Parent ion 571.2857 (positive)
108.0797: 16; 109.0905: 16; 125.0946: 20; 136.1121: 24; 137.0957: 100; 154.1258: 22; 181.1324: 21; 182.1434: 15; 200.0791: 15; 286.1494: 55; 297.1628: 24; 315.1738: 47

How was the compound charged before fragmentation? [2M+H]+. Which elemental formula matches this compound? C14H23NO3S. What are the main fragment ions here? 137.0957 C9H13O+, 136.1121 C9H14N+, 125.0946 C8H13O+. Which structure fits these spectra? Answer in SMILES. O=S(=O)(CC1CCC1)N1CC2(CCCO2)C1C1CC1. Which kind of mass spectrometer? Bruker timsTOF Pro 2. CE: 40 eV. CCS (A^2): 227.9.
